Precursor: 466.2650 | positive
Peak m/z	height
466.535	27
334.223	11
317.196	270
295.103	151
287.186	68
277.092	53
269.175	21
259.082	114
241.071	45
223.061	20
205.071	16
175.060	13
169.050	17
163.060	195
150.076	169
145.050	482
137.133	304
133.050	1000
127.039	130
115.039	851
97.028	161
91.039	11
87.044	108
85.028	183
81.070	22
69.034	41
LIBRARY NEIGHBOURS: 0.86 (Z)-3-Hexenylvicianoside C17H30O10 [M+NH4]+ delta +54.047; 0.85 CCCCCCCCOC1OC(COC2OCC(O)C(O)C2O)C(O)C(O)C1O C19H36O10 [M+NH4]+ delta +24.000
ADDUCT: [M+NH4]+
CANDIDATE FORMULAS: C17H32F4N4O5 (+0.7 ppm), C21H36O10 (+0.7 ppm), C16H37ClN4O8 (+2.6 ppm), C20H32ClF3N6 (-3.9 ppm), C16H36ClF2N6O2P (+4.0 ppm); 72 CHNOPSFCl formulas within 5 ppm
FORMULA: C21H36O10
PRECURSOR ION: C21H40NO10+
FRAGMENTS: 317.196 C16H29O6+, 163.060 C6H11O5+, 145.050 C6H9O4+, 137.133 C10H17+, 133.050 C5H9O4+, 115.039 C5H7O3+, 97.028 C5H5O2+, 85.028 C4H5O2+
SMILES: CC1(C)C2CCC(COC3OC(COC4OCC(O)(CO)C4O)C(O)C(O)C3O)C1C2
INSTRUMENT: Orbitrap ID-X
COLLISION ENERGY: 20% (normalized)
